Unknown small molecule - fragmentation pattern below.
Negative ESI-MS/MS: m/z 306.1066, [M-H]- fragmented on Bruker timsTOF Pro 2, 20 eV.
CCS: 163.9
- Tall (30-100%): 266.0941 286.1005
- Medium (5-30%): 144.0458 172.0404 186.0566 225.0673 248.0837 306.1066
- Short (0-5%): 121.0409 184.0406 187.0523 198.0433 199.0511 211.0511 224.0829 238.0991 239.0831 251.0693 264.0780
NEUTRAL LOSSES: FH (hydrogen fluoride) to 286.1005
FORMULA: C15H15F2N3O2
SMILES: O=C(c1cccc2ccc(O)nc12)N1CCNCC1C(F)F
